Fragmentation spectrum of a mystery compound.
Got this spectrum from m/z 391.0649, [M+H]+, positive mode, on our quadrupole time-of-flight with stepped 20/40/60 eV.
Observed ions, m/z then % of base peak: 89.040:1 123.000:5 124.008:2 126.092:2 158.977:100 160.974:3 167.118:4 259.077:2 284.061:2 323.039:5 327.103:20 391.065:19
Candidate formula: C16H20Cl2N2O3S. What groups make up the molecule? amide; sulfonamide; benzene ring; aryl chloride. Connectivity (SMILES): O=C(C1CC1)N1CCCN(S(=O)(=O)Cc2ccc(Cl)cc2Cl)CC1. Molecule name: 1-cyclopropanecarbonyl-4-[(2,4-dichlorophenyl)methanesulfonyl]-1,4-diazepane.
